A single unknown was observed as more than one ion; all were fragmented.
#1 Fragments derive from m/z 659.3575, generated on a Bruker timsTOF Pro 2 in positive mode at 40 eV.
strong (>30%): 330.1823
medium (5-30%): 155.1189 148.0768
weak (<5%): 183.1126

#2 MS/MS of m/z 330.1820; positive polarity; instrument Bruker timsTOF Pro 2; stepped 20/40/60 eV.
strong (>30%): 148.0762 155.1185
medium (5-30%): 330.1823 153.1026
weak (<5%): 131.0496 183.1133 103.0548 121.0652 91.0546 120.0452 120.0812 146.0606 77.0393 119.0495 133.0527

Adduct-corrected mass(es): 329.1751 from 659.3575 as [2M+H]+; 329.1747 from 330.1820 as [M+H]+.
Predicted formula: C18H23N3O3
Annotated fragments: from the [M+H]+ precursor, 155.1185 C8H15N2O+; 153.1026 C8H13N2O+; 148.0762 C9H10NO+; 131.0496 C9H7O+
Identify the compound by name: 8-(2,3,4,5-tetrahydro-1,4-benzoxazepine-5-carbonyl)-2,8-diazaspiro[4.5]decan-1-one
Suggested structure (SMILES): O=C(C1NCCOc2ccccc21)N1CCC2(CCNC2=O)CC1
